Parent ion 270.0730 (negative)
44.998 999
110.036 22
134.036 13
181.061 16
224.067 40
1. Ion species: [M+HCOO]-
2. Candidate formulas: C7H13F2N3OS (+0.3 ppm), C9H11N3O4 (-0.7 ppm), C9H17ClFNS (-2.8 ppm)
3. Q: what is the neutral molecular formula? C9H11N3O4
4. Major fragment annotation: 224.067 C9H10N3O4-
5. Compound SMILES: C1(O)C(CO)OC2C1Oc1nc(=N)ccn12
6. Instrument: Orbitrap ID-X
7. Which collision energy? NCE 20
